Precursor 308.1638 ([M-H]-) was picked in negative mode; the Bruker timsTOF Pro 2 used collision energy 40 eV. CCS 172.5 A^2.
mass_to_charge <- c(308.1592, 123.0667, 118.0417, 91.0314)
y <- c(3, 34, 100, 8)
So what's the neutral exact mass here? 309.1702
Anyone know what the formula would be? C16H19N7
Molecular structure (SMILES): CNc1cc(N2CCCC2CNc2cccc(C#N)n2)ncn1
